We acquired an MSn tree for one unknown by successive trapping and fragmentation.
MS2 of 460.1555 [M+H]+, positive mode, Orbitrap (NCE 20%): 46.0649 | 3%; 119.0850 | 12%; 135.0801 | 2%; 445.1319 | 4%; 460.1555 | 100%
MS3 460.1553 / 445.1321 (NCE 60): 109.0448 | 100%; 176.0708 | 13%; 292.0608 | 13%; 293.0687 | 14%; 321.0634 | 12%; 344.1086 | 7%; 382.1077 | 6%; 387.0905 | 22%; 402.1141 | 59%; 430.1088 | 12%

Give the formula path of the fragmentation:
C27H23FNO5+, minus CH3 gives C26H20FNO5+
Q: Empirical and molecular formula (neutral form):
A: C27H22FNO5
Q: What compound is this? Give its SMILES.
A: COc1ccc2c(Cc3ccccc3F)c3n(c(=O)c2c1OC)CCc1cc2c(cc1-3)OCO2
Q: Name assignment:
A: KRN5
